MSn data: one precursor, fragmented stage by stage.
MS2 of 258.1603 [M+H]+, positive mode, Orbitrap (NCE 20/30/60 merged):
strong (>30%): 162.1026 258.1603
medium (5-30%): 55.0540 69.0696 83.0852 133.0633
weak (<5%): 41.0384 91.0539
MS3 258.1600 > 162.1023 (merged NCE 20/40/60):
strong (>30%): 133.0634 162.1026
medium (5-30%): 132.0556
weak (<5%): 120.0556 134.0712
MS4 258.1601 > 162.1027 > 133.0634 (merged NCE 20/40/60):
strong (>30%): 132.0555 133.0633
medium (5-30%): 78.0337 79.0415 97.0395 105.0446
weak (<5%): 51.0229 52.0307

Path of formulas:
C15H20N3O+ -(C6H8O)-> C9H12N3+ -(C2H5)-> C7H7N3+
Based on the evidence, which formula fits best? C15H19N3O. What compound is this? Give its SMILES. C1CC2CN1c1cnccc1N2C(=O)C(C)C1CC1.
